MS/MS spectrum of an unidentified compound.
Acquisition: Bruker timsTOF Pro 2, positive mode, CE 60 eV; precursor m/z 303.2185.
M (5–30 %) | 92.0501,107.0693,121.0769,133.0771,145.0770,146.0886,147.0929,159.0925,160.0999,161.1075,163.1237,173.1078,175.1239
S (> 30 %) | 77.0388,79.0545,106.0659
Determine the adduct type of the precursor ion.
[M+H]+
What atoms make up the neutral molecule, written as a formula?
C17H26N4O
Connectivity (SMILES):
Cc1ccc(CNC(=O)NC2(C)CCC2)c(N2CCCC2)n1
